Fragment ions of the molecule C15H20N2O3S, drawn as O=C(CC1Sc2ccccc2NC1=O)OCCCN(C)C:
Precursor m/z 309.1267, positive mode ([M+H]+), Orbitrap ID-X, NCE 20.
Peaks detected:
mz,intensity,formula
58.0651,68,C3H8N+
86.0963,730,C5H12N+
104.1069,189,C5H14NO+
206.0273,86,C10H8NO2S+
264.0694,40,C13H14NO3S+
309.1272,999,C15H21N2O3S+
